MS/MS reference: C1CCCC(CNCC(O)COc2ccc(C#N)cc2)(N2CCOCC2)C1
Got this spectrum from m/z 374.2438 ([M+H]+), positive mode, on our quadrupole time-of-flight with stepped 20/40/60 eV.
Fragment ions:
- 374.2440;29
- 287.1758;100
- 205.0976;3
- 193.0973;7
- 182.1546;67
- 168.1384;2
- 158.0607;3
- 132.0447;4
- 130.0652;3
- 124.1125;3
- 120.0447;4
- 102.0340;2
- 100.0759;9
- 95.0856;45
- 93.0701;5
- 88.0756;11
- 86.0600;4
- 67.0544;9
Ion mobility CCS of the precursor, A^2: 197.5
